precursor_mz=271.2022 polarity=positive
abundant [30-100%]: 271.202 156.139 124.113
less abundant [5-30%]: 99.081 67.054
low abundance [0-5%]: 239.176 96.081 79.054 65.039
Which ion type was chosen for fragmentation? [M+H]+. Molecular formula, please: C14H26N2O3. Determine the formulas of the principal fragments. 156.139 C9H18NO+, 124.113 C8H14N+, 67.054 C5H7+. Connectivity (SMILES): CCC(NC1CCCC1OC)C(=O)N1CCOCC1. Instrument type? Bruker timsTOF Pro 2. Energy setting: stepped 20/40/60 eV. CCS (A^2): 165.1.
